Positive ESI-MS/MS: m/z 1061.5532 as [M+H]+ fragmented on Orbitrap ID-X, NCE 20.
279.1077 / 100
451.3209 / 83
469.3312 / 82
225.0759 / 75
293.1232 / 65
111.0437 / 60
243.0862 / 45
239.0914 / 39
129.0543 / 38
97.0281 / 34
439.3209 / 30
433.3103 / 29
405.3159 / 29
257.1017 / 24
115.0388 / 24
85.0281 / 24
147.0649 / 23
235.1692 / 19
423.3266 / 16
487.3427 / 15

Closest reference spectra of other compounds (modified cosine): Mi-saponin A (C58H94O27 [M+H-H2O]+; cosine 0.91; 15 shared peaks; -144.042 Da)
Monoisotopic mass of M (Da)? 1060.5454
Formula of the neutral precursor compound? C52H84O22
Structural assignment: CC1OC(OC2C(O)COC(OC3C(C)OC(OC4C(OC(=O)C56CCC(C)(C)CC5C5=CCC7C8(C)CC(O)C(O)C(C)(CO)C8C(O)CC7(C)C5(C)CC6)OCC(O)C4O)C(O)C3O)C2O)C(O)C(O)C1O
